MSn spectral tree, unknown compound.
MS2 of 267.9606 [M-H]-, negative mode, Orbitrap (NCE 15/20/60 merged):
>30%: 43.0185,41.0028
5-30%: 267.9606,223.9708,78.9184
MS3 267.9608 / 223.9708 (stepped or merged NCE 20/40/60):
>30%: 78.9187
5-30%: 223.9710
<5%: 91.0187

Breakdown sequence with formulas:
C10H7BrNO3-, minus CO2 gives C9H7BrNO-
Question: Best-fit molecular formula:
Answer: C10H8BrNO3
Question: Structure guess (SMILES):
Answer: c1ccc(Br)cc1C1=NOC(C(=O)O)C1
Question: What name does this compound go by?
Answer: 3-(3-bromophenyl)-4,5-dihydroisoxazole-5-carboxylic acid
